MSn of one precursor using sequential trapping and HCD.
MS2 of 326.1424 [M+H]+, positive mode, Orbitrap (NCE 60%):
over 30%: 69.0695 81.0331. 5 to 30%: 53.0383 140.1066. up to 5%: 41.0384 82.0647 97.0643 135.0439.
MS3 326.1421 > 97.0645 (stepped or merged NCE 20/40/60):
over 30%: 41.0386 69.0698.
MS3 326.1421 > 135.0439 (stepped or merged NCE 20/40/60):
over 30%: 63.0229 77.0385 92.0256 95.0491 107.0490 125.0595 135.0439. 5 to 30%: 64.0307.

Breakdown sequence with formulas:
C16H24NO4S+ -(C10H15NO3S)-> C6H9O+
Question: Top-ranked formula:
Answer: C16H23NO4S
Question: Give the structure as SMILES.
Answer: O=C(C1CCCC1)N1CCC(S(=O)(=O)Cc2ccco2)CC1
